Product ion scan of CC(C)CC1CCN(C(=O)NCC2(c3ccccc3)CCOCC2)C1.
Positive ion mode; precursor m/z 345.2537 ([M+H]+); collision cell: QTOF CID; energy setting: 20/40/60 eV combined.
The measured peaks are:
tall, over 30%	345.2536 [C21H33N2O2+],154.1235 [C9H16NO+]
medium, 5 to 30%	171.1501 [C9H19N2O+],128.1441 [C8H18N+],112.0764 [C6H10NO+],98.0972 [C6H12N+]
short, up to 5%	126.1285 [C8H16N+],112.1129 [C7H14N+],109.1017 [C8H13+],98.0607 [C5H8NO+]
